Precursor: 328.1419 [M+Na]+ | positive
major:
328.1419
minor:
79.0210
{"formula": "C19H19N3O", "instrument": "Orbitrap ID-X", "collision_energy": "NCE 20"}
